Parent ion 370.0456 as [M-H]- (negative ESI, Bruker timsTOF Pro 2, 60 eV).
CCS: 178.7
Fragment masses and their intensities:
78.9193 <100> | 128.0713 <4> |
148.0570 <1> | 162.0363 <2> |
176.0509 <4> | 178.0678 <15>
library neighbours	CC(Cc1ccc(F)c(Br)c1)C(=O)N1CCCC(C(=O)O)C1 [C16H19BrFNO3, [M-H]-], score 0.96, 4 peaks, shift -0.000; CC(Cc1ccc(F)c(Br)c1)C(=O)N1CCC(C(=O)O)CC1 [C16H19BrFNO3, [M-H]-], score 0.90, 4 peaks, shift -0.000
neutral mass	371.0532
formula	C16H19BrFNO3
rdbe	7
smiles	CC(Cc1ccc(F)c(Br)c1)C(=O)N1CCC(C)(C(=O)O)C1
